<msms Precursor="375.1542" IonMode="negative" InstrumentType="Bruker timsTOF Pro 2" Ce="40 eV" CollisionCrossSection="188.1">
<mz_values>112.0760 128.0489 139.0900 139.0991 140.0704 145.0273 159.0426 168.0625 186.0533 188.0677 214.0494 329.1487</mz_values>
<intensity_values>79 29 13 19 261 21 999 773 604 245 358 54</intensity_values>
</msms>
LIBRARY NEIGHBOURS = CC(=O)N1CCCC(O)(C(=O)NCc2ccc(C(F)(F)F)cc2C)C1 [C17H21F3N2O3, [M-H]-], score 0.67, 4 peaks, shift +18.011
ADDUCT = [M+HCOO]-
FORMULA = C16H21F3N2O2
FRAGMENTS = 214.0494 C10H7F3NO-; 188.0677 C9H9F3N-; 186.0533 C9H7F3N-; 168.0625 C9H8F2N-; 159.0426 C8H6F3-
RDBE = 6
SMILES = Cc1cc(C(F)(F)F)ccc1CNC(=O)NC1CCC(CO)C1
NAME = 3-[(1S,3R)-3-(hydroxymethyl)cyclopentyl]-1-{[2-methyl-4-(trifluoromethyl)phenyl]methyl}urea
